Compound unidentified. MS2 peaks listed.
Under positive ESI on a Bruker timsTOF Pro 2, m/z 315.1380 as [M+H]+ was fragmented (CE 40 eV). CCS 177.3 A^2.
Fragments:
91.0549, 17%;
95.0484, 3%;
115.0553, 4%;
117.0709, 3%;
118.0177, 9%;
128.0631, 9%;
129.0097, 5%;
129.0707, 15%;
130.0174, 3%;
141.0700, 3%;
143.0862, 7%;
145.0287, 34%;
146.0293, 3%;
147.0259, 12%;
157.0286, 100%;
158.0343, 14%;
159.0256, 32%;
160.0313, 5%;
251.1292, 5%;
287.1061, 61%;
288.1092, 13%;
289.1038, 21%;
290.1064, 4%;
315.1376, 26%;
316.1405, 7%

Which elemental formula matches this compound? C17H19ClN4. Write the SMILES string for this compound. Nc1ncnc(N2CC(c3ccccc3)C3(CCC3)C2)c1Cl.
